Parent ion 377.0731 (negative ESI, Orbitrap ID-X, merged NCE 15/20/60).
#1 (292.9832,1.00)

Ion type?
[M+Cl]-
Neutral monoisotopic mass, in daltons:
342.1038
Formula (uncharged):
C18H18N2O3S
Groups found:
amide, methoxy, benzene ring, thiazole
Which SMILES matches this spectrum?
c1(C(C)NC(=O)c2ccc3ncsc3c2)ccc(OC)c(OC)c1
Name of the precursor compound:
N-[1-(3,4-dimethoxyphenyl)ethyl]-1,3-benzothiazole-6-carboxamide
